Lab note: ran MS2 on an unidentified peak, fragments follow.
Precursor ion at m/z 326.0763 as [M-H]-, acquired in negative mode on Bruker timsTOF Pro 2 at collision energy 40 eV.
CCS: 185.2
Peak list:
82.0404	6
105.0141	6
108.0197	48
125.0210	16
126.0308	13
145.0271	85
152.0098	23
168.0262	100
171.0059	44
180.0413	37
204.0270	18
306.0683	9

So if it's [M-H]-, the molecule itself is 326.0763 + 1.0073 = 327.0836 Da.
70 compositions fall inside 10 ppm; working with C14H12F3N3O3 (+1.5 ppm; RDBE 9).
Fragment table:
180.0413 C7H6N3O3-, loss of C7H5F3
171.0059 C8H2F3O-, loss of C6H9N3O2
168.0262 C8H4F2NO-, loss of C6H7FN2O2
152.0098 C5H2N3O3-, loss of C9H9F3
145.0271 C7H4F3-, loss of C7H7N3O3
125.0210 C7H3F2-, loss of C7H8FN3O3
108.0197 C4H2N3O-, loss of C10H9F3O2
Confirmed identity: ethyl 5-[2-(2,4,5-trifluorophenyl)acetamido]-1H-pyrazole-3-carboxylate, C14H12F3N3O3, CCOC(=O)c1cc(NC(=O)Cc2cc(F)c(F)cc2F)[nH]n1
Be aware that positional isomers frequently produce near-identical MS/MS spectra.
